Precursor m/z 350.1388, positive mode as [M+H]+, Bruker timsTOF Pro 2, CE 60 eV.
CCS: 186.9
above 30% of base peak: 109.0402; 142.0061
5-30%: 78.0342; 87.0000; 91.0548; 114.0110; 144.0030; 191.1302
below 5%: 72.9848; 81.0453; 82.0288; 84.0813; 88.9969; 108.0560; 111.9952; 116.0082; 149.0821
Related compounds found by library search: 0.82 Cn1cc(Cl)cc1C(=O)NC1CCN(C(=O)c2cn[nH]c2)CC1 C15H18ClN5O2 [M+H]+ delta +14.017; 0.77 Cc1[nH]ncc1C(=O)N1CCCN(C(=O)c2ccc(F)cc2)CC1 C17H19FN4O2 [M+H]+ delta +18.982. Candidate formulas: C10H24FN3O7S (-1.1 ppm), C16H20ClN5O2 (+2.8 ppm), C12H25ClFNO7 (+3.3 ppm), C14H24FN3O2S2 (+6.1 ppm), C9H25FN5O4PS (-9.6 ppm); 72 CHNOPSFCl formulas within 10 ppm. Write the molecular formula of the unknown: C16H20ClN5O2. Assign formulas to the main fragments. 142.0061 C6H5ClNO+, 114.0110 C5H5ClN+, 109.0402 C5H5N2O+. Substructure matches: amide, pyrrolidine, pyrazole, aryl chloride. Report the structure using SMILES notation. Cn1cc(C(=O)NCC2CCCN2C(=O)c2cc(Cl)cn2C)cn1.
